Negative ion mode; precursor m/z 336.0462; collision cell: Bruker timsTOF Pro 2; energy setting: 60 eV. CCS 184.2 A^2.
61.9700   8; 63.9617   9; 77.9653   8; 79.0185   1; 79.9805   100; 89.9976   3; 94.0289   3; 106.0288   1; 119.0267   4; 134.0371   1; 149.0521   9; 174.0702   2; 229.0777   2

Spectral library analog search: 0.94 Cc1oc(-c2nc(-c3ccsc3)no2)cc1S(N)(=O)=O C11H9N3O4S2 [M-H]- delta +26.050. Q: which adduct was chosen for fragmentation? [M-H]-. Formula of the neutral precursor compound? C14H12FN3O4S. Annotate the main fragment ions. 149.0521 C8H6FN2-, 79.9805 H2NO2S-, 63.9617 O2S-. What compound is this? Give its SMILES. Cc1cc(-c2noc(-c3cc(S(N)(=O)=O)c(C)o3)n2)ccc1F.
